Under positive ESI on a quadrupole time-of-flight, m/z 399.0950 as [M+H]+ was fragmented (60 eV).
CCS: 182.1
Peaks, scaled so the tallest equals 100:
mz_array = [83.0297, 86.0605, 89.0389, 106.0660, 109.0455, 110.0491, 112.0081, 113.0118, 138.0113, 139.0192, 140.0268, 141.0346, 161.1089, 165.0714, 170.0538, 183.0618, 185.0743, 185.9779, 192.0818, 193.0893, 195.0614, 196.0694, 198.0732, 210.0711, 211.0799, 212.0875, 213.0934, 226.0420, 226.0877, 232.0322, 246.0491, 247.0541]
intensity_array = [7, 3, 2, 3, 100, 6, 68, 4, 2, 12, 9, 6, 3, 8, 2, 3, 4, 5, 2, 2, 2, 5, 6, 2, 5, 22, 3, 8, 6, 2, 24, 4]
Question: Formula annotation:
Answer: C18H20ClFN2O3S
Question: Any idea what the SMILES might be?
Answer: O=S(=O)(Cc1cccc(F)c1)Nc1ccc(Cl)c(CN2CCOCC2)c1
Question: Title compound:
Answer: N-{4-chloro-3-[(morpholin-4-yl)methyl]phenyl}-1-(3-fluorophenyl)methanesulfonamide
